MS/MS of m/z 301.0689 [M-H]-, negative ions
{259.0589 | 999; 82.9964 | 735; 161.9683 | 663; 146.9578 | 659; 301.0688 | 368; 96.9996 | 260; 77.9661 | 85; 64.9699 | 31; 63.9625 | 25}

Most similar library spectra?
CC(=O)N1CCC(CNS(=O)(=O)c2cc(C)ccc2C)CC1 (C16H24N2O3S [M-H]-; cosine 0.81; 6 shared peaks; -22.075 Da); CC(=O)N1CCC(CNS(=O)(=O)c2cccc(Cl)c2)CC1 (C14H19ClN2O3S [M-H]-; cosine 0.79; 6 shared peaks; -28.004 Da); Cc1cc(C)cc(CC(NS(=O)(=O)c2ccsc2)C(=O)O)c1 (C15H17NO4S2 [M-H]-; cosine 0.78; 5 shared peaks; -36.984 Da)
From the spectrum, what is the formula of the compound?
C12H18N2O3S2
Label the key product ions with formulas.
259.0589 C10H15N2O2S2-; 161.9683 C4H4NO2S2-; 146.9578 C4H3O2S2-; 82.9964 C4H3S-; 77.9661 NO2S-
Annotated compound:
N-[(1-acetylpiperidin-4-yl)methyl]thiophene-2-sulfonamide
Compound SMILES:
CC(=O)N1CCC(CNS(=O)(=O)c2cccs2)CC1
Instrument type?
Bruker timsTOF Pro 2
Which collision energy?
40 eV
Collision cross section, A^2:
171.2
